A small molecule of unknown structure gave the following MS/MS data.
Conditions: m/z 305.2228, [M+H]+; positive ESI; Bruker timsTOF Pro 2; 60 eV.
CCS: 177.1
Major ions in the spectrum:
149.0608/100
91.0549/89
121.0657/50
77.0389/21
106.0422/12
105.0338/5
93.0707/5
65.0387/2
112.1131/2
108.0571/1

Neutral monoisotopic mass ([M+H]+): 305.2228 - 1.0073 = 304.2155 Da
9 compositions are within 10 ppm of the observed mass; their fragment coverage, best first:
C18H28N2O2 +1.5 ppm, 98%
C11H25FN8O +6.5 ppm, 9%
C11H28N8S -0.8 ppm, 3%
Discriminating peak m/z 149.0608: C18H28N2O2 explains as C9H9O2+; C11H25FN8O has no candidate.
Preferred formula C18H28N2O2 -- +1.5 ppm, RDBE 6, strongest fragment support.
Interpreting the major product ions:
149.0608 C9H9O2+, loss of C9H20N2
121.0657 C8H9O+, loss of C10H20N2O
106.0422 C7H6O+, loss of C11H23N2O
105.0338 C7H5O+, loss of C11H24N2O; benzoyl
93.0707 C7H9+, loss of C11H20N2O2
91.0549 C7H7+, loss of C11H22N2O2
77.0389 C6H5+, loss of C12H24N2O2; phenyl
This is 3-methoxy-4-methyl-N-[3-(2-methylpiperidin-1-yl)propyl]benzamide (C18H28N2O2): COc1cc(C(=O)NCCCN2CCCCC2C)ccc1C
